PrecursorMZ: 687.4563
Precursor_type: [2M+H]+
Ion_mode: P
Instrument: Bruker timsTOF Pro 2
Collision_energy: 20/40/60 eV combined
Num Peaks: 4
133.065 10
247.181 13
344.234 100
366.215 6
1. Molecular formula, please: C20H29N3O2
2. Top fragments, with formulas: 344.234 C20H30N3O2+, 247.181 C15H23N2O+, 133.065 C9H9O+
3. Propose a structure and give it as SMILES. Cc1cccc(C(=O)N2CCCC(CNC(=O)C3CCCN3)C2)c1C
4. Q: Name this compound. N-{[1-(2,3-dimethylbenzoyl)piperidin-3-yl]methyl}pyrrolidine-2-carboxamide
